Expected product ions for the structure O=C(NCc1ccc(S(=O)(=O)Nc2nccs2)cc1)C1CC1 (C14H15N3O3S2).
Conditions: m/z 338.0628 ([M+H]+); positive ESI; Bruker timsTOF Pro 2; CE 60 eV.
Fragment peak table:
S, over 30%: [100.0095	162.0381]
M, 5 to 30%: [69.0346	77.0386	79.0541	89.0391	91.0539	99.0009	101.0403	104.0524	118.0655	128.0487	128.0604	146.0586	146.9689	189.0483]
